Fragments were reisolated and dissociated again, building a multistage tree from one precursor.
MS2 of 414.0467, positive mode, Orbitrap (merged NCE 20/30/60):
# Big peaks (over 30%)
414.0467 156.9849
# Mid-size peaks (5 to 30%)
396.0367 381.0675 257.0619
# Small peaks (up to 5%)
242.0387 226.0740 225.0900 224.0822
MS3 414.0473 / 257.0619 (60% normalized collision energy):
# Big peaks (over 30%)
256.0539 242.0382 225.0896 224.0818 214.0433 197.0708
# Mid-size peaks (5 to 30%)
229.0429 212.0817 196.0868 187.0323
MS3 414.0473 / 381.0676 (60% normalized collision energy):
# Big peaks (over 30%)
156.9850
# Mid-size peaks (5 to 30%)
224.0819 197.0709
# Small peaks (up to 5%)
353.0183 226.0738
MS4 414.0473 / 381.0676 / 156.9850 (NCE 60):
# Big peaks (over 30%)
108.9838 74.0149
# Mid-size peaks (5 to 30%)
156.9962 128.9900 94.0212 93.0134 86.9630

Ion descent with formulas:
C20H14ClFN3O2S+, minus HS gives C20H13ClFN3O2+, minus C13H10N3O gives C7H3ClFO+
adduct	[M+H]+
formula	C20H13ClFN3O2S
smiles	CN1C(=O)c2cccnc2Sc2cc(NC(=O)c3c(F)cccc3Cl)ccc21
